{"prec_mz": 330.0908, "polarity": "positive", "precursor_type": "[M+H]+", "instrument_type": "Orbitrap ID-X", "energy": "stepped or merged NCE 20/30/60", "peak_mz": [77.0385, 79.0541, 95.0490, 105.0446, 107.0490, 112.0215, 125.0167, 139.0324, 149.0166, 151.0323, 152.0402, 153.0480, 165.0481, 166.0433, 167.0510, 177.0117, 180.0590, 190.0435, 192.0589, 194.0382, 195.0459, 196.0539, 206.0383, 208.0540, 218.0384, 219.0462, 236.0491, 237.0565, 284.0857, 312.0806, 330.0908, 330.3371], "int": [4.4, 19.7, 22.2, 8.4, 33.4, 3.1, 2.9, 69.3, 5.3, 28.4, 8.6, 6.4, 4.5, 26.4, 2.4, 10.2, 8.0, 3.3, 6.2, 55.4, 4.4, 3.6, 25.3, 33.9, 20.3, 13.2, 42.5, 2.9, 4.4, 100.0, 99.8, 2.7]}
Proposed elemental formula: C16H15N3O3S. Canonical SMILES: Cc1nc2scc(C)n2c(=O)c1NC(=O)COc1ccccc1.
